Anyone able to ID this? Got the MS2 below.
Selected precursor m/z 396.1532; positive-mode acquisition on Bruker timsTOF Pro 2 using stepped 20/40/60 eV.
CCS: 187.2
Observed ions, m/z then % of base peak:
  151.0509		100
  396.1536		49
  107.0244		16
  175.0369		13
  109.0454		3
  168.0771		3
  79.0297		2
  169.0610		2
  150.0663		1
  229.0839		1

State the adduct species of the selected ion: [M+H]+. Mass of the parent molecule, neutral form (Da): 395.1457. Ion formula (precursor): C19H21F3N3O3+. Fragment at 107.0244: C5H3N2O+. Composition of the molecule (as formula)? C19H20F3N3O3. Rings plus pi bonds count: 10. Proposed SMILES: O=C(NCC1(c2cccc(OC(F)(F)F)c2)CCC1)c1cn2c(n1)COCC2.
